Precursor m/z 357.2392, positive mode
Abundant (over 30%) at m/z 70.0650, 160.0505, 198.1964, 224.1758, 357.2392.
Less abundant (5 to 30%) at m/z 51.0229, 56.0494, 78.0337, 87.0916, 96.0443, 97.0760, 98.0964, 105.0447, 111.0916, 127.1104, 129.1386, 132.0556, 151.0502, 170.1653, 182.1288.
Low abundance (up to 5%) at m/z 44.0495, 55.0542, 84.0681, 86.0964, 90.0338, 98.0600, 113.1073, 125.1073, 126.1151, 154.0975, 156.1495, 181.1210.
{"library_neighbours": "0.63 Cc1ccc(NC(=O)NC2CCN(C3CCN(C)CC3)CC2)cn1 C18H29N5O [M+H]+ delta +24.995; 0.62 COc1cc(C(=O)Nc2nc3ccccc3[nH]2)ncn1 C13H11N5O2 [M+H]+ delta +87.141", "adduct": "[M+H]+", "candidate_formulas": "C19H36N2S2 (-0.2 ppm), C15H33FN2O6 (-1.0 ppm), C19H28N6O (-1.5 ppm), C21H37ClS (+4.1 ppm); 13 CHNOPSFCl formulas within 5 ppm", "formula": "C19H28N6O", "fragments": "224.1758 C12H22N3O+, 198.1964 C11H24N3+, 160.0505 C8H6N3O+, 132.0556 C7H6N3+, 127.1104 C6H13N3+, 105.0447 C6H5N2+, 96.0443 C5H6NO+, 70.0650 C4H8N+", "smiles": "c1ccn2ncc(NC(=O)N3CCC(N4CCN(C(C)C)CC4)C3)c2c1", "instrument": "Orbitrap ID-X, MSn scans merged into one pseudo-MS2", "collision_energy": "NCE 20/30/40/60 merged"}
